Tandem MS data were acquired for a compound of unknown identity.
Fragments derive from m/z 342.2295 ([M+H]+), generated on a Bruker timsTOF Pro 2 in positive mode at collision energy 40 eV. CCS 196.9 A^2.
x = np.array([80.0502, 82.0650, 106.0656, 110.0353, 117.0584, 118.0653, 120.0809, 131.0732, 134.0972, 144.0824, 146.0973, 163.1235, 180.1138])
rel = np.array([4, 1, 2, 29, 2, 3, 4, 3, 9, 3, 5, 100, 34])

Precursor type [M+H]+; M(neutral) = 342.2295 - 1.0073 = 341.2222 Da.
Candidates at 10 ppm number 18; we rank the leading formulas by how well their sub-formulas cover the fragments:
C16H28FN5O2 -1.4 ppm, 100%
C19H27N5O +1.9 ppm, 100%
C17H32N3O2P -2.9 ppm, 98%
C16H31N5OS -7.9 ppm, 98%
C18H32ClN3O -3.4 ppm, 92%
Fragment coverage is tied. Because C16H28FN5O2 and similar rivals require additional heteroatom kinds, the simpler C19H27N5O is chosen (+1.9 ppm; RDBE 9).
Observed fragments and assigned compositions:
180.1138 C9H14N3O+, loss of C10H14N2
163.1235 C10H15N2+, loss of C9H13N3O
146.0973 C10H12N+, loss of C9H16N4O
144.0824 C10H10N+, loss of C9H18N4O
134.0972 C9H12N+, loss of C10H16N4O
120.0809 C8H10N+, loss of C11H18N4O
110.0353 C4H4N3O+, loss of C15H24N2
80.0502 C5H6N+, loss of C14H22N4O
Note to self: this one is N1(C(=O)Nc2ccn(CCC(C)C)n2)CCC(c2ccncc2)CC1, C19H27N5O.
